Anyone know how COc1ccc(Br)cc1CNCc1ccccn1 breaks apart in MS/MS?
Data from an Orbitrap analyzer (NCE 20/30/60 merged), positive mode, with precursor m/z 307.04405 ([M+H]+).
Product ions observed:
peak_mz	norm. int.
89.03851	38
90.04633	184
91.05413	44
92.06192	113
120.05686	34
168.96485	559
170.98054	56
186.97543	34
196.97106	58
198.97540	1000
307.04412	153
